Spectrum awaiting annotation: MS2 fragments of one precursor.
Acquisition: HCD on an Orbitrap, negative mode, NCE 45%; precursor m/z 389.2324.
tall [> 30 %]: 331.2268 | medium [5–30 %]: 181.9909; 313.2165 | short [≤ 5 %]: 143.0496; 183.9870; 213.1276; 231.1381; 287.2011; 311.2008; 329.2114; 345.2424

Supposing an [M-H]- ion, M works out to 389.2324 + 1.0073 = 390.2397 Da.
There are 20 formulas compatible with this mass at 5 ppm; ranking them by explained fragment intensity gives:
C13H32F2N6O5 -1.4 ppm, 93%
C23H34O5 -2.4 ppm, 93%
C17H35N4O4P +0.2 ppm, 88%
C18H35ClN4O3 -0.2 ppm, 88%
Candidate C23H34O5 preferred (-2.4 ppm, RDBE 7); candidates such as C13H32F2N6O5 achieve the same coverage only with more heteroatom kinds.
Consistent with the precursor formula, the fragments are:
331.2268 C21H31O3-, loss of C2H2O2
313.2165 C21H29O2-, loss of C2H4O3
Substructures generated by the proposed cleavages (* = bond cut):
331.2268 *Oc1cccc2c1CC1CC(O)C(CCC(O)CCCCC)C1C2
313.2165 *c1cccc2c1CC1CC(O)C(CCC(O)CCCCC)C1C2
Identification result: Treprostinil (C23H34O5) with SMILES C(CC)CCC(O)CCC1C(O)CC2Cc3c(cccc3OCC(=O)O)CC21.
To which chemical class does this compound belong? Phenoxyacetic acid derivatives
